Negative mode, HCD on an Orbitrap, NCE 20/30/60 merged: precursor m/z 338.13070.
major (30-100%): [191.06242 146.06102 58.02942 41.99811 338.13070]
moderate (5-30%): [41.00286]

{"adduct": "[M-H]-", "formula": "C19H18FN3O2", "diagnostic_ions": "41.99811 = cyanate", "smiles": "C(N)(=O)CC(NC(=O)c1cn(C)c2ccc(F)cc12)c1ccccc1"}
